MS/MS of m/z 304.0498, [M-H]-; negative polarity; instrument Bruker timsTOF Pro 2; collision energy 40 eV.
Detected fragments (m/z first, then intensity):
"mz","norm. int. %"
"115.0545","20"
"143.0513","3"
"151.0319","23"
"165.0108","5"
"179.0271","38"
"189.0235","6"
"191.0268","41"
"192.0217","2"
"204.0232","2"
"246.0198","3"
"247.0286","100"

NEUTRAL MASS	305.0567
PRECURSOR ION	C14H11ClN3O3-
FRAGMENTS	191.0268 C11H8ClO-; 179.0271 C10H8ClO-; 151.0319 C9H8Cl-
FORMULA	C14H12ClN3O3
RDBE	10
GROUPS	amide, benzene ring, furan, aryl chloride
SMILES	Cc1cc2oc(C(=O)Nc3nonc3C)c(C)c2cc1Cl
